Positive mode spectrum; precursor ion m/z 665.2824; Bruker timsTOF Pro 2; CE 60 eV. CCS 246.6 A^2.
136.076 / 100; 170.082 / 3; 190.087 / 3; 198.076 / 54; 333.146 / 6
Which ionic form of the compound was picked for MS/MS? [2M+H]+
Which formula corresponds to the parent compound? C17H20N2O5
Major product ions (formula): 333.146 C17H21N2O5+, 198.076 C9H12NO4+, 136.076 C8H10NO+
Give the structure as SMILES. COc1ccc(N2CC(C(=O)N3CCCC3C(=O)O)CC2=O)cc1
Title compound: (2R)-1-[1-(4-methoxyphenyl)-5-oxopyrrolidine-3-carbonyl]pyrrolidine-2-carboxylic acid
